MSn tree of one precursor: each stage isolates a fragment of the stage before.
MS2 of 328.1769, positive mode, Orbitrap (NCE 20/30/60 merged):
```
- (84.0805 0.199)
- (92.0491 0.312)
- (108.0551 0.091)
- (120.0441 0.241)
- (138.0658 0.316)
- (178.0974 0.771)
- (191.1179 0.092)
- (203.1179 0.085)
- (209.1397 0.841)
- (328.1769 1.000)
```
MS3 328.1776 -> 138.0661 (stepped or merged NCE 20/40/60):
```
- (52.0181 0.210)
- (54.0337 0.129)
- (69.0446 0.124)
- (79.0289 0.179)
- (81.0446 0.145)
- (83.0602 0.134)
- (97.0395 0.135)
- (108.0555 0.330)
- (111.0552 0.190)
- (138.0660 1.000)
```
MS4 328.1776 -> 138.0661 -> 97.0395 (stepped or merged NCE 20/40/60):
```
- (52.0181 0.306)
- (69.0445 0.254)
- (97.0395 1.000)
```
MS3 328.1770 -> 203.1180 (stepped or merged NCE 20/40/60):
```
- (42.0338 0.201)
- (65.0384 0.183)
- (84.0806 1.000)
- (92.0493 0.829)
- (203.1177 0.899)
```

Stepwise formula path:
C17H22N5O2+ -(C11H14N2O)-> C6H8N3O+ -(C2H3N)-> C4H5N2O+
C17H22N5O2+ -(C5H7N3O)-> C12H15N2O+
Give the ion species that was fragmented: [M+H]+. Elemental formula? C17H21N5O2. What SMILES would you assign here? COc1nccnc1N1CCC(N(C)C(=O)Cc2cccnc2)C1.
